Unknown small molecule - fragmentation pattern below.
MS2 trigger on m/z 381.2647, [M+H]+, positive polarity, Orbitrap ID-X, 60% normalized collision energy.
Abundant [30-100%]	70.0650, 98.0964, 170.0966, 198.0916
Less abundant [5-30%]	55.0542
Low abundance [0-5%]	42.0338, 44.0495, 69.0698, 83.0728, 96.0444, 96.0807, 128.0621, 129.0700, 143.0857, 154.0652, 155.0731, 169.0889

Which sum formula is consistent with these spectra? C23H32N4O. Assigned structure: Cc1ccc(-c2cc(C(=O)N3CCN(C4CCN(C)CC4)CC3)n(C)c2)cc1. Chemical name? 1-[1-METHYL-4-(4-METHYLPHENYL)-1H-PYRROLE-2-CARBONYL]-4-(1-METHYLPIPERIDIN-4-YL)PIPERAZINE.
